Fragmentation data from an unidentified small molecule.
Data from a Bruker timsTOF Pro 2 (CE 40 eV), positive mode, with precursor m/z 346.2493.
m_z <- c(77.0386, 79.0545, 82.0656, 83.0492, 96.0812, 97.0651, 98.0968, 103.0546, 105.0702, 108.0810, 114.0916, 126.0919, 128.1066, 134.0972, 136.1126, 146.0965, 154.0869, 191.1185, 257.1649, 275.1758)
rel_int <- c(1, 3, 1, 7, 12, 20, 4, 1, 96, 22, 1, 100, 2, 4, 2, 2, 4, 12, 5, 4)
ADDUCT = [M+H]+
NEUTRAL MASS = 345.2416
PRECURSOR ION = C20H32N3O2+
FRAGMENTS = 126.0919 C7H12NO+; 108.0810 C7H10N+; 105.0702 C8H9+
FORMULA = C20H31N3O2
RDBE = 7
GROUPS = amide; alcohol; secondary amine; tertiary amine; benzene ring; piperidine
SMILES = Cc1cccc(CNC(=O)CN2CCC(CO)(NCC3CC3)CC2)c1
